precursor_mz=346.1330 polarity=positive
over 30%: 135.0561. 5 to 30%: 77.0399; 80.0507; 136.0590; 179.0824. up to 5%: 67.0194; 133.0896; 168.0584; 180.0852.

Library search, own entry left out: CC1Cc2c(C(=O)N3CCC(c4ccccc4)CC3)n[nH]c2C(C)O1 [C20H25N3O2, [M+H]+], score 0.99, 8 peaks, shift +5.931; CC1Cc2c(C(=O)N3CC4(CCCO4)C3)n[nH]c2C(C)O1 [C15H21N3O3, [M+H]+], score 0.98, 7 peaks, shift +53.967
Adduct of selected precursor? [M+H]+
Q: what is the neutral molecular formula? C18H20ClN3O2
MS2 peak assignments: 179.0824 C9H11N2O2+; 135.0561 C7H7N2O+; 77.0399 C6H5+
What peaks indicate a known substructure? 77.0399 = phenyl
Putative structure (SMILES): CC1Cc2c(C(=O)N3CCc4cccc(Cl)c4C3)n[nH]c2C(C)O1
Instrument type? Bruker timsTOF Pro 2
Energy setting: 60 eV
CCS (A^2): 178.8
